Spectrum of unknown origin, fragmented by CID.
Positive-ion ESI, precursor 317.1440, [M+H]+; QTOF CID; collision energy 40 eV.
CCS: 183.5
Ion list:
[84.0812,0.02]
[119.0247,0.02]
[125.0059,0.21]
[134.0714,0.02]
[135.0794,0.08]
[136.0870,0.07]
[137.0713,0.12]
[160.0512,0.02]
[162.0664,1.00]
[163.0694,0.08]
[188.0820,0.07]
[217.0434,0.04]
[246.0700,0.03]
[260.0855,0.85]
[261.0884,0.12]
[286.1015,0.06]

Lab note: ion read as [M+H]+, so M = 317.1440 - 1.0073 = 316.1367 Da.
How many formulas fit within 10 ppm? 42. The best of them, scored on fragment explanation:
C8H22ClFN8S +2.1 ppm, 93%
C14H25N2O2PS -2.3 ppm, 94%
C16H20N4OS +3.0 ppm, 93%
C13H18F2N4O3 +6.4 ppm, 93%
C9H17FN10S +7.9 ppm, 96%
No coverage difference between C16H20N4OS and C9H17FN10S was observed; formula = C16H20N4OS (+3.0 ppm, RDBE 9).
Candidate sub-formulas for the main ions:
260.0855 C13H14N3OS+, loss of C3H7N
188.0820 C10H10N3O+, loss of C6H11NS
162.0664 C8H8N3O+, loss of C8H13NS
136.0870 C7H10N3+, loss of C9H11NOS
125.0059 C6H5OS+, loss of C10H16N4
Explained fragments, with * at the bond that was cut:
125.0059 *C(=O)c1cc(C)cs1
All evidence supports C16H20N4OS with the connectivity Cc1csc(C(=O)Nc2ccc(N3CCN(C)CC3)nc2)c1.
